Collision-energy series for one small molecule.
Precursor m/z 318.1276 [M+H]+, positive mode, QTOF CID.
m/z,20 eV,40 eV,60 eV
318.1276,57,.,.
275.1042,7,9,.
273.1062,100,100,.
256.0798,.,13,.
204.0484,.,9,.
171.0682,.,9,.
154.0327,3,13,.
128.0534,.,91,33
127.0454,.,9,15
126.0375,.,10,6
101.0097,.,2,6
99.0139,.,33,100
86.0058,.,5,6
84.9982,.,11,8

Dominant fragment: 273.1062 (C15H17N2OS+) at low energy, 99.0139 (C4H5NS+) at high energy.
Dominant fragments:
273.1062 C15H17N2OS+, 256.0798 C15H14NOS+, 154.0327 C7H8NOS+, 128.0534 C6H10NS+, 127.0454 C6H9NS+, 126.0375 C6H8NS+, 99.0139 C4H5NS+, 84.9982 C3H3NS+
Empirical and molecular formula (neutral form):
C16H19N3O2S
2D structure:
CCCc1ncc(C(=O)NC(Cc2ccccc2)C(N)=O)s1
